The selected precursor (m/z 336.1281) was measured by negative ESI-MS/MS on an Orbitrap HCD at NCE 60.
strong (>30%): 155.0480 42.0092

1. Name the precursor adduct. [M-H]-
2. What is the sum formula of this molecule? C17H23NO4S
